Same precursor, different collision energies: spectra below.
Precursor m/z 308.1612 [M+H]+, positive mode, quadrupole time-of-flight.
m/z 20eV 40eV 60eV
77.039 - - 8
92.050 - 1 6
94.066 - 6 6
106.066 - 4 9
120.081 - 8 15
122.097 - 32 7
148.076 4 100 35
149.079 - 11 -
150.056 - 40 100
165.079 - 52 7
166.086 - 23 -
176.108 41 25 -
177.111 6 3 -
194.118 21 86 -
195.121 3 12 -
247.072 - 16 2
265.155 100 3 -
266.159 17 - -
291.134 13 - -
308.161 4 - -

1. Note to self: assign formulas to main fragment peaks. 291.134 C15H19N2O4+; 265.155 C14H21N2O3+; 247.072 C12H11N2O4+; 194.118 C11H16NO2+; 176.108 C11H14NO+; 165.079 C9H11NO2+; 148.076 C9H10NO+; 122.097 C8H12N+
2. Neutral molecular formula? C15H21N3O4
3. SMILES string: O(C(=O)c1ccc(N(CC)CC)cc1)C(C)C(=O)NC(N)=O
